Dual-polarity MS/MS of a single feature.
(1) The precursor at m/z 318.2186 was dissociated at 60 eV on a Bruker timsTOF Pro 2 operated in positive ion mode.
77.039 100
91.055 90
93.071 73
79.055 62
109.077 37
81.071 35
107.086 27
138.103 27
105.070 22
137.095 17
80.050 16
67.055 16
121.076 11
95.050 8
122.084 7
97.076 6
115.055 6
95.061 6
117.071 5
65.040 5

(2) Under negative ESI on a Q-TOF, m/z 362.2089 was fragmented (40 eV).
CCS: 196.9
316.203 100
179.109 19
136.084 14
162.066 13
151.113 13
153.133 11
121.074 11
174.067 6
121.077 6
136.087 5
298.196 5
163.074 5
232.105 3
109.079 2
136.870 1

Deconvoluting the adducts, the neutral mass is 317.2113 from 318.2186 as [M+H]+, 317.2107 from 362.2089 as [M+HCOO]-.
1. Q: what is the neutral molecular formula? C18H27N3O2
2. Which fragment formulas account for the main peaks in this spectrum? from the [M+H]+ precursor, 109.077 C6H9N2+, 93.071 C7H9+, 91.055 C7H7+, 79.055 C6H7+, 77.039 C6H5+
3. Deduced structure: Cc1cc(CNC(=O)C2CC(O)(C3CCCCC3)C2)nc(C)n1
